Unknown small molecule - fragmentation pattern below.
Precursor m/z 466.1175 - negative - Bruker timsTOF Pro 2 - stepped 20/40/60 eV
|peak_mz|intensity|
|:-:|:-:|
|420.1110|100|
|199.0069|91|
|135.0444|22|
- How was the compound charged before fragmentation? [M+HCOO]-
- Elemental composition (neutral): C20H23NO7S
- Canonical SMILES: COc1ccc(CNC(=O)CCS(=O)(=O)c2ccc3c(c2)OCCO3)cc1OC
